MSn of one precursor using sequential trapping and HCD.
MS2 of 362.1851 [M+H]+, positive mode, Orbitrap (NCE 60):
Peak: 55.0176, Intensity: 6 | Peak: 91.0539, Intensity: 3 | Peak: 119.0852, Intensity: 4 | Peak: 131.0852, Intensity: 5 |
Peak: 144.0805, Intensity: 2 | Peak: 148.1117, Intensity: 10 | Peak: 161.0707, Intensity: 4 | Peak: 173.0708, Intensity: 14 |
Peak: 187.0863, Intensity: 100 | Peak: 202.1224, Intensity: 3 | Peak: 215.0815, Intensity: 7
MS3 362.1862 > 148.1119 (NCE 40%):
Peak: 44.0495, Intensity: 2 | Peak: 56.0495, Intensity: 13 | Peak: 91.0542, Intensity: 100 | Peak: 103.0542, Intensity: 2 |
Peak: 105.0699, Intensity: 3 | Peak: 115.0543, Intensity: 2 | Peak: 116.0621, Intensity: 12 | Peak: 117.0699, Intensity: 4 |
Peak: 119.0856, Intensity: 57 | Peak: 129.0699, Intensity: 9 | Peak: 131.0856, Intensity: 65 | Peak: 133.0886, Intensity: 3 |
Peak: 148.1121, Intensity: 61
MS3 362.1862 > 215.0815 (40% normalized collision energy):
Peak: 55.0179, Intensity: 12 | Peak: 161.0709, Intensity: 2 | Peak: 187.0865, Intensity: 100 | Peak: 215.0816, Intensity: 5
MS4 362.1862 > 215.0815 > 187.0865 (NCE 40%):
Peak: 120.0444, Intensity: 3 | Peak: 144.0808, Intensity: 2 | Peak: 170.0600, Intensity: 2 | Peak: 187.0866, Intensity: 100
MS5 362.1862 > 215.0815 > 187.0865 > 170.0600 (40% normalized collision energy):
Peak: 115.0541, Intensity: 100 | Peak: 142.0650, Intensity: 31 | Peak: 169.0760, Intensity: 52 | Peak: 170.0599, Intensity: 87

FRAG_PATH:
C22H24N3O2+ -(C12H10N2O2)-> C10H14N+
C22H24N3O2+ -(C10H13N)-> C12H11N2O2+ -(CO)-> C11H11N2O+ -(H3N)-> C11H8NO+
Which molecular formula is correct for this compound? C22H23N3O2
Annotation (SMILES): CC1CN(C(=O)CCCc2nc3ccccc3c(=O)[nH]2)Cc2ccccc21
